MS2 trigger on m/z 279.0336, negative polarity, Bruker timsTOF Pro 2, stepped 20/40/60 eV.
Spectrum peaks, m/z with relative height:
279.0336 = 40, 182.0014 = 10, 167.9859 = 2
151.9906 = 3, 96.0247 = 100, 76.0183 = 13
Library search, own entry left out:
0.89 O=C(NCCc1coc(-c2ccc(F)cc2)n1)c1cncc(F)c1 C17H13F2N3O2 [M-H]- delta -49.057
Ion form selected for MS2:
[M-H]-
Composition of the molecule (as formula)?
C13H10ClFN2O2
Identify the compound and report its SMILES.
COc1cc(NC(=O)c2ccncc2F)ccc1Cl
Which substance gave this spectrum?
N-(4-chloro-3-methoxyphenyl)-3-fluoropyridine-4-carboxamide
